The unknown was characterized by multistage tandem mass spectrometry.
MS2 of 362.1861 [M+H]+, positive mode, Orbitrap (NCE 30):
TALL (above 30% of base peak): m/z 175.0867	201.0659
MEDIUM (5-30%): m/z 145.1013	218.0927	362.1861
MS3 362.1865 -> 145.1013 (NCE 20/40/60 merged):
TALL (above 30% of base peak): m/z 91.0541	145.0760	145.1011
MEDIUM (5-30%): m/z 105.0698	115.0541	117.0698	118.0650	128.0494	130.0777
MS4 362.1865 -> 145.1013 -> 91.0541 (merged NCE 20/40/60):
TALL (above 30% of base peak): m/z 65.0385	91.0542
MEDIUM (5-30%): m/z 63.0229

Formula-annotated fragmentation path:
C22H24N3O2+ -(C11H11N3O2)-> C11H13+ -(C4H6)-> C7H7+
1. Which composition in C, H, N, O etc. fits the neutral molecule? C22H23N3O2
2. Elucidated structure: Cn1c(=O)ccc2ccc(NC(=O)NC3(C)CCCc4ccccc43)cc21
